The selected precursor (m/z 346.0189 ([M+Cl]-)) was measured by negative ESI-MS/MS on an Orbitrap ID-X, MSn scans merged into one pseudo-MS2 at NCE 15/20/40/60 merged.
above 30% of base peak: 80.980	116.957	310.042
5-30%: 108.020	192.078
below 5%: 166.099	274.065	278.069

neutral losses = ClH (hydrogen chloride) to 310.042
formula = C13H14ClN3O2S
smiles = Clc1ccc(C(=O)Nc2cnn(CC3CCCO3)c2)s1
